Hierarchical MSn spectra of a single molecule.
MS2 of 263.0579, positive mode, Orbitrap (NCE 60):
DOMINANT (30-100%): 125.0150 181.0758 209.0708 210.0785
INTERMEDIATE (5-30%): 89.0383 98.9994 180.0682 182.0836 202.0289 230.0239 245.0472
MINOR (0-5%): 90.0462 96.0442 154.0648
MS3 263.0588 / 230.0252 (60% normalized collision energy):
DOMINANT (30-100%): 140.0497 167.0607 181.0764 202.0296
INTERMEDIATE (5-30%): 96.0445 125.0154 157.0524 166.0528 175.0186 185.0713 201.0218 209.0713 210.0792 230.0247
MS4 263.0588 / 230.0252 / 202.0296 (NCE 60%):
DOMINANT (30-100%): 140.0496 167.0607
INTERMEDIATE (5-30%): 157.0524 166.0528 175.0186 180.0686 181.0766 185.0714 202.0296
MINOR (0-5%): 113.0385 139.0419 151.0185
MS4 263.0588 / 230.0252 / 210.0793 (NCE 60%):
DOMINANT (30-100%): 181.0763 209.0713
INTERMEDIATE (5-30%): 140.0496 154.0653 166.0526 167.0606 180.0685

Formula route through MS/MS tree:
C13H12ClN2O2+, minus CH5O gives C12H7ClN2O+, minus CO gives C11H7ClN2+
Question: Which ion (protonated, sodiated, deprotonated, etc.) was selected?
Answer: [M+H]+
Question: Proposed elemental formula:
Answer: C13H11ClN2O2
Question: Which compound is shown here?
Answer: Clonixin
Question: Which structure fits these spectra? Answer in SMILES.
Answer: Clc1cccc(Nc2ncccc2C(=O)O)c1C
